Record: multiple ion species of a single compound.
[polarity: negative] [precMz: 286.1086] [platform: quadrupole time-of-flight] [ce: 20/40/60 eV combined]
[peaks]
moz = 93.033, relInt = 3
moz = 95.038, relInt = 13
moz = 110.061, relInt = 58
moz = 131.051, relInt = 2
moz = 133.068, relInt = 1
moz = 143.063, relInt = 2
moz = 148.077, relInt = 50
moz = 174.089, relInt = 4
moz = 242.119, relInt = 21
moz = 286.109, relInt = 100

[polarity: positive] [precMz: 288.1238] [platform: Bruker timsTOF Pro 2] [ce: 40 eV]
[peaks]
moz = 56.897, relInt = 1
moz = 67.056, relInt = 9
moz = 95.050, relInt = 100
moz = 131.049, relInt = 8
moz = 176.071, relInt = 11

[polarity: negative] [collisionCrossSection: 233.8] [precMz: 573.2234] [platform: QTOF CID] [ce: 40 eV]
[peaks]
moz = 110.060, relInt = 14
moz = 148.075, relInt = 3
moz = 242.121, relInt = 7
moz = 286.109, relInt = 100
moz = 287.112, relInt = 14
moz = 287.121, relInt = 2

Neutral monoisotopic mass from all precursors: 287.1159 from 286.1086 as [M-H]-; 287.1165 from 288.1238 as [M+H]+; 287.1153 from 573.2234 as [2M-H]-.
FORMULA	C16H17NO4
FRAGMENTS	from the [2M-H]- precursor, 286.109 C16H16NO4-, 242.121 C15H16NO2-, 110.060 C6H8NO-
SMILES	c1cc(C(=O)O)ccc1CCC(=O)NC(C)c1ccco1
